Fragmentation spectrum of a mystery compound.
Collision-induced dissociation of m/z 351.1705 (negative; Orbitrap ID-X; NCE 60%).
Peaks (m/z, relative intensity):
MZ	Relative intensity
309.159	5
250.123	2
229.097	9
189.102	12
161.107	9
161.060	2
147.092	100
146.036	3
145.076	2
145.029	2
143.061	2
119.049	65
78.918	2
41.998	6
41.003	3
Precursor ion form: [M-H]-
Monoisotopic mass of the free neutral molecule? 352.1787
What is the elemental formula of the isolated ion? C21H23N2O3-
Which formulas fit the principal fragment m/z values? 309.159 C19H21N2O2-; 229.097 C13H13N2O2-; 189.102 C11H13N2O-; 161.107 C10H13N2-; 147.092 C9H11N2-; 119.049 C8H7O-; 41.998 CNO-; 41.003 C2HO-
Identify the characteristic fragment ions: 41.998 = cyanate
Neutral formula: C21H24N2O3
Structure, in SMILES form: COc1ccc(CCC(=O)Nc2ccc3c(c2)N(C(C)=O)CCC3)cc1
